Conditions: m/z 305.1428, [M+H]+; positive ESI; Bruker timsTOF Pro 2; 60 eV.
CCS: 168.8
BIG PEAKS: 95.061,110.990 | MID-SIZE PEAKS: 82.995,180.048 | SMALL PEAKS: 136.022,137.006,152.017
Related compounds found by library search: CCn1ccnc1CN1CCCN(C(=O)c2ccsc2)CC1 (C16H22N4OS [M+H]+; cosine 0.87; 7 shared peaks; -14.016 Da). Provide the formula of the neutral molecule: C15H20N4OS. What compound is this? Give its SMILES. Cn1ccnc1CN1CCCN(C(=O)c2ccsc2)CC1.
